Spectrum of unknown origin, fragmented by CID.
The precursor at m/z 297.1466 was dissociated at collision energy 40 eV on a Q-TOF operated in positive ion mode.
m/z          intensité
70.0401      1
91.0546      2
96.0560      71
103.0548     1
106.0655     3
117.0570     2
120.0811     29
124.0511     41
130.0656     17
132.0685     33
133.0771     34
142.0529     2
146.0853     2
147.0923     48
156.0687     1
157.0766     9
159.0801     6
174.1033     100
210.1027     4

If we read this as [M+H]+, the neutral should be 297.1466 - 1.0073 = 296.1393 Da.
Candidates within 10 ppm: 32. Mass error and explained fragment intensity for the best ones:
C12H17FN6O2 -1.3 ppm, 100%
C15H16N6O +2.6 ppm, 99%
C13H21N4O2P -3.0 ppm, 98%
C14H21ClN4O -3.6 ppm, 95%
C12H20N6OS -8.8 ppm, 98%
Fragment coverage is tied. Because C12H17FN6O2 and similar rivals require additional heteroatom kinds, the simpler C15H16N6O is chosen (+2.6 ppm; RDBE 11).
Major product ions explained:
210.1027 C13H12N3+, loss of C2H5N3O
174.1033 C10H12N3+, loss of C5H5N3O
157.0766 C10H9N2+, loss of C5H8N4O
124.0511 C5H6N3O+, loss of C10H11N3
96.0560 C4H6N3+, loss of C11H11N3O
Putative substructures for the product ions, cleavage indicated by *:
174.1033 *Nc1ccnn1-c1ccccc1C
157.0766 *c1ccnn1-c1ccccc1C
124.0511 *C(=O)CCc1nnc[nH]1
96.0560 *CCc1nnc[nH]1
Formula C15H16N6O - structure N(C(=O)CCc1nnc[nH]1)c1ccnn1-c1ccccc1C.
